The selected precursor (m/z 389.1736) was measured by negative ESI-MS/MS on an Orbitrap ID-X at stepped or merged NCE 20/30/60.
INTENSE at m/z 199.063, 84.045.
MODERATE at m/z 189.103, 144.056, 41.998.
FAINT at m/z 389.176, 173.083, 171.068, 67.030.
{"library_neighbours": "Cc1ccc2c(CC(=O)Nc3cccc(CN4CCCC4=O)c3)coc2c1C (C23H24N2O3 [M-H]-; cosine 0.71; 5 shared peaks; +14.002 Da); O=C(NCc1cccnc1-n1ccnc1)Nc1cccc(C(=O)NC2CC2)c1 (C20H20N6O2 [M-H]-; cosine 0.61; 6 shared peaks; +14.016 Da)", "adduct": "[M-H]-", "candidate_formulas": "C21H22N6O2 (+1.2 ppm), C20H32ClFO2S (+3.4 ppm), C12H28ClFN6O5 (+3.9 ppm), C15H24F2N6O4 (-4.7 ppm); 53 CHNOPSFCl formulas within 5 ppm", "formula": "C21H22N6O2", "precursor_ion": "C21H21N6O2-", "fragments": "199.063 C10H7N4O-; 189.103 C11H13N2O-; 84.045 C4H6NO-", "diagnostic_ions": "41.998 = cyanate", "smiles": "c1cc(CNC(=O)Nc2ccc(CN3CCCC3=O)cc2)cnc1-n1ccnc1"}
